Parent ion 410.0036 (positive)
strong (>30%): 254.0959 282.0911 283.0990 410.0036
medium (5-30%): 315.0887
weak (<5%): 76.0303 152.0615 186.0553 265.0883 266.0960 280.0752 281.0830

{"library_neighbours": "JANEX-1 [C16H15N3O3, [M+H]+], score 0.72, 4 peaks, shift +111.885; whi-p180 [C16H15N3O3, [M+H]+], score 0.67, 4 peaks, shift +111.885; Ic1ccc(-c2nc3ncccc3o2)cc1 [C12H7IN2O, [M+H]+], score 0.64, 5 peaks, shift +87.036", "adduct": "[M+H-H2O]+", "formula": "C20H14INO2", "fragments": "283.0990 C20H13NO+; 282.0911 C20H12NO+; 281.0830 C20H11NO+; 254.0959 C19H12N+; 76.0303 C6H4+", "smiles": "c1cccc2c1C(O)(c1ccccc1)N(c1ccc(I)cc1)C2=O", "instrument": "Orbitrap ID-X", "collision_energy": "merged NCE 20/45/60"}
